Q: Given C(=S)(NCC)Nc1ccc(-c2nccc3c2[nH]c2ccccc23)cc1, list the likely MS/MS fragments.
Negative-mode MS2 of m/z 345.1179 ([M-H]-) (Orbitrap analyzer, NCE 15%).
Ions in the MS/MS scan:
strong (>30%): 300.0596 311.1299
medium (5-30%): 258.1031 345.1173
